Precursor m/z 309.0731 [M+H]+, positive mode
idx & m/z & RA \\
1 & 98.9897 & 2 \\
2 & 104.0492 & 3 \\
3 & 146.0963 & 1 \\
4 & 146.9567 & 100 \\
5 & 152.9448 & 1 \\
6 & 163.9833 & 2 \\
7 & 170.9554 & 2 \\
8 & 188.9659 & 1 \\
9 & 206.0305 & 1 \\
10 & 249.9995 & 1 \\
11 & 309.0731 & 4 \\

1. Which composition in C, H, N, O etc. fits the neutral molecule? C14H16N2O2S2
2. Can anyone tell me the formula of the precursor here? C14H17N2O2S2+
3. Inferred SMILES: CCCN=C(NS(=O)(=O)c1cccs1)c1ccccc1
4. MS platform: Orbitrap ID-X
5. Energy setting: 30% (normalized)
